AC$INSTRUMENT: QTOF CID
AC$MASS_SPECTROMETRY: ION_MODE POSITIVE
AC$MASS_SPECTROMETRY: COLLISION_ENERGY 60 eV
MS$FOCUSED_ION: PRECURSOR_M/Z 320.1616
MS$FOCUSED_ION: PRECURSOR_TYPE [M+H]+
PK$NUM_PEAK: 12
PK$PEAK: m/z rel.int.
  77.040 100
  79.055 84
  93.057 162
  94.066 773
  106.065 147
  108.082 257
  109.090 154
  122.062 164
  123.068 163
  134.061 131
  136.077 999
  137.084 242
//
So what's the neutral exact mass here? 319.1532. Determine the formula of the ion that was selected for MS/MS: C16H22N3O4+. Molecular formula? C16H21N3O4. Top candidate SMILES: COC1(c2nnc(COc3cccc(N(C)C)c3)o2)CCOC1.
